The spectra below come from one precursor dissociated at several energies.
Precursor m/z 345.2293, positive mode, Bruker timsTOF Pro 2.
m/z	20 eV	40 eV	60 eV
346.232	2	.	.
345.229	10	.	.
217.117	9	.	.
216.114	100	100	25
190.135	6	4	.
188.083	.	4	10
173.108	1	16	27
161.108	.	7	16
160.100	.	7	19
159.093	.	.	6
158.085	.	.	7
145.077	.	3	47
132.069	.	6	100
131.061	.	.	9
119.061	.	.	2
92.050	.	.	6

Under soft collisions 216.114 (C12H14N3O+) leads; under hard collisions 132.069 (C8H8N2+) leads.
- Precursor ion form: [M+H]+
- Which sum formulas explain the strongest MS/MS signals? 216.114 C12H14N3O+, 188.083 C10H10N3O+, 173.108 C11H13N2+, 161.108 C10H13N2+, 160.100 C10H12N2+, 145.077 C9H9N2+, 132.069 C8H8N2+
- Based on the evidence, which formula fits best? C19H28N4O2
- Compound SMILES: CCC(NC(=O)NCCc1nc2ccccc2n1CC)C1CCCO1
